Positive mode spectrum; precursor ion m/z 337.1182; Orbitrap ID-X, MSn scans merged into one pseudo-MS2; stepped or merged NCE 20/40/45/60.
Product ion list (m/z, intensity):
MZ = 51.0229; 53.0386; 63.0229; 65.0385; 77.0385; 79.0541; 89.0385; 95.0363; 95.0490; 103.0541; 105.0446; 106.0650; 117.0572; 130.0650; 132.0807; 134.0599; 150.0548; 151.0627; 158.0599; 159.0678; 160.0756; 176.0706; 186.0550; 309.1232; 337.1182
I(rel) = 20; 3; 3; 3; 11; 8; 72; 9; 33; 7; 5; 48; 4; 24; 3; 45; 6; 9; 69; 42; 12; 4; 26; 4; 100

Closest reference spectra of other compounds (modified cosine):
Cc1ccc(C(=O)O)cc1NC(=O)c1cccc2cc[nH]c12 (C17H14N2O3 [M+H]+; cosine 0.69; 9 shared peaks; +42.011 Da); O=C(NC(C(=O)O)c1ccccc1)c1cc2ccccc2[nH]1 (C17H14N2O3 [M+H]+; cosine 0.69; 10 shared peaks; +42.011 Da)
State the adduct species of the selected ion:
[M+H]+
Possible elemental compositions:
C19H16N2O4 (-0.2 ppm), C12H16N8O2S (-2.3 ppm), C9H22FN2O8P (+3.4 ppm), C13H25N2O2PS2 (+4.2 ppm), C12H18F6N2S (+4.3 ppm); 39 CHNOPSFCl formulas within 5 ppm
Neutral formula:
C19H16N2O4
Product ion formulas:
159.0678 C10H9NO+, 158.0599 C10H8NO+, 134.0599 C8H8NO+, 106.0650 C7H8N+, 89.0385 C7H5+
Substructure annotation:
amide, benzene ring, pyridine
Annotated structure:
Cn1c(=O)cc(C(=O)Nc2ccc3c(c2)OCCO3)c2ccccc21
Best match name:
CeMMEC13
